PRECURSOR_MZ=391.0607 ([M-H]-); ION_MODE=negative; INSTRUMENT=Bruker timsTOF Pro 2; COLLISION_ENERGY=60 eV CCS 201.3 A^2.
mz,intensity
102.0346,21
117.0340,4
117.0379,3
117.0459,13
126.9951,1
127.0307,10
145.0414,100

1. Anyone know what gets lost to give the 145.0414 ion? C12H7ClN2O2
2. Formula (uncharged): C20H13ClN4O3
3. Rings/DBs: 16
4. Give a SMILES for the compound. O=C(Nc1ccc(Oc2ccc(Cl)cc2)nc1)c1n[nH]c(=O)c2ccccc12
